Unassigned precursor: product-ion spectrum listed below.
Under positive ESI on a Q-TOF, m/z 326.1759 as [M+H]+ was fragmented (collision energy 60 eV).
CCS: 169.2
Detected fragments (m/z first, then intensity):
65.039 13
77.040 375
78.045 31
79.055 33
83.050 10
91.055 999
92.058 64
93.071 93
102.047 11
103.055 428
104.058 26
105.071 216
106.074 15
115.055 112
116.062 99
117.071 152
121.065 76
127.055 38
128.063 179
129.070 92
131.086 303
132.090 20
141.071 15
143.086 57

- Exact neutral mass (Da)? 325.1678
- What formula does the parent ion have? C20H24NO3+
- Assign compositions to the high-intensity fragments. 131.086 C10H11+; 128.063 C10H8+; 117.071 C9H9+; 115.055 C9H7+; 105.071 C8H9+; 103.055 C8H7+; 91.055 C7H7+; 77.040 C6H5+
- m/z 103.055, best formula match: C8H7+
- Suggest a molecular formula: C20H23NO3
- Deduced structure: O=C(N1CCCc2occc2C1)C1(c2ccccc2)CCOCC1
